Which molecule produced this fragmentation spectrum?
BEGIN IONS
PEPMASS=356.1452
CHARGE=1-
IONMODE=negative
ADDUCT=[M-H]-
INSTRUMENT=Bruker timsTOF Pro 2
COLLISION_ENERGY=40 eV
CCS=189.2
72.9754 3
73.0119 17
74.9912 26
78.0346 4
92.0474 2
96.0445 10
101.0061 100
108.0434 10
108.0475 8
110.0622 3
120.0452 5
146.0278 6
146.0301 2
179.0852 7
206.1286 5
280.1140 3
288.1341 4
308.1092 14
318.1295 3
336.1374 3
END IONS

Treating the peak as [M-H]- leaves a neutral of 356.1452 + 1.0073 = 357.1525 Da.
Elemental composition C16H24FN3O3S (+0.7 ppm, RDBE 6), picked from 63 formulas within 10 ppm.
Explained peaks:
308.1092 C14H18N3O3S-, loss of C2H5F
101.0061 C4H5OS-, loss of C12H18FN3O2
96.0445 C5H6NO-, loss of C11H17FN2O2S
74.9912 C2H3OS-, loss of C14H20FN3O2
73.0119 C3H5S-, loss of C13H18FN3O3
Fragment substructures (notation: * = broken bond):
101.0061 *C1(O)CCSC1
96.0445 *c1nc(C)c(C)o1
73.0119 *CCSC*
Formula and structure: C16H24FN3O3S; Cc1nc(CN2CC(F)CC2CNC(=O)C2(O)CCSC2)oc1C
